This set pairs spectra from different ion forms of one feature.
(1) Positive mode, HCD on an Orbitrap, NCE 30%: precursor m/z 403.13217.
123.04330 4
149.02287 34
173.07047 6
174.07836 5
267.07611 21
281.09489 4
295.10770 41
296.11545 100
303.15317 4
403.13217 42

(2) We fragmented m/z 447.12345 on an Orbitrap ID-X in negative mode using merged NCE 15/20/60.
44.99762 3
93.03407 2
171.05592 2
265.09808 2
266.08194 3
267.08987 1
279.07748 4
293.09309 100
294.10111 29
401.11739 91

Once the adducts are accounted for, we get 402.1249 from 403.13217 as [M+H]+, 402.1252 from 447.12345 as [M+HCOO]-.
Best-fit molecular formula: C20H22N2O5S. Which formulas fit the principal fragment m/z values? from the [M+HCOO]- precursor, 401.11739 C20H21N2O5S-; 293.09309 C17H13N2O3-; 279.07748 C16H11N2O3-. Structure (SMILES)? N1(S(=O)(=O)CCC)CCCc2ccc(NC(=O)c3ccc4c(c3)OCO4)cc21.
